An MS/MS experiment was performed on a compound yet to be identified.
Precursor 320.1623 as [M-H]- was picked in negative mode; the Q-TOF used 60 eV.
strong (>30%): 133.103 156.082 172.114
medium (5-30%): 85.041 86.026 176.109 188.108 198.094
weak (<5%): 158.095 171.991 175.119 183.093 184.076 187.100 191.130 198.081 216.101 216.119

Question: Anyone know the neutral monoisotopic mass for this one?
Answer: 321.1689
Question: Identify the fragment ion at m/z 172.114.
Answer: C12H14N-
Question: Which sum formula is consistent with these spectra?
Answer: C16H23N3O4
Question: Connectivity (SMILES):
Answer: CC(C)(C)c1ccc(C(=O)NCC(=O)NCC(O)C(N)=O)cc1
